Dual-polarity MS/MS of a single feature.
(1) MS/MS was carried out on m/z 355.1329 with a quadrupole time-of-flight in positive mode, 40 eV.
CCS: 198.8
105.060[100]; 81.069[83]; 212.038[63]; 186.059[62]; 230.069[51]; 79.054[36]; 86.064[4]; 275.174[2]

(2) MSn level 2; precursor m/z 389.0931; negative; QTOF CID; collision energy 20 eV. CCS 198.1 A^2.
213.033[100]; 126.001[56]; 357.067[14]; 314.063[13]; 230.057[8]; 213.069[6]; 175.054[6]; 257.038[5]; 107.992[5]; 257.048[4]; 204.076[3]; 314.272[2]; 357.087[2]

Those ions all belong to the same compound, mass 354.1256 from 355.1329 as [M+H]+; 354.1237 from 389.0931 as [M+Cl]-.
Formula	C16H22N2O5S
Fragments	from the [M+Cl]- precursor, 213.033 C8H9N2O3S-
Smiles	Cc1ccc(C(=O)NC2CCC(C(=O)O)CC2)cc1NS(C)(=O)=O
